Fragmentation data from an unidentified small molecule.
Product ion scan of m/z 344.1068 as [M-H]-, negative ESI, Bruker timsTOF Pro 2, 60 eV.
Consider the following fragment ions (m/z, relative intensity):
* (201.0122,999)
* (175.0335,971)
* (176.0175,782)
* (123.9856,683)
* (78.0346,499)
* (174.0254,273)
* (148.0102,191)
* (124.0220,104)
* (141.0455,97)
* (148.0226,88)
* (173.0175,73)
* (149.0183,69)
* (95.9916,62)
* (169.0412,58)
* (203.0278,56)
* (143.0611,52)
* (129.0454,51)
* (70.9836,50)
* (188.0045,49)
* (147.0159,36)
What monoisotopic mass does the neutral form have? 345.1147. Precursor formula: C17H18N3O3S-. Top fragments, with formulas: 201.0122 C10H5N2OS-; 176.0175 C9H6NOS-; 175.0335 C9H7N2S-; 148.0226 C8H6NS-; 148.0102 C7H4N2S-; 124.0220 C6H6NS-; 123.9856 C5H2NOS-; 78.0346 C5H4N-. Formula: C17H19N3O3S. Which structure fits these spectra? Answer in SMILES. O=C(Nc1ccsc1C(=O)NC1CCCOCC1)c1ccncc1.
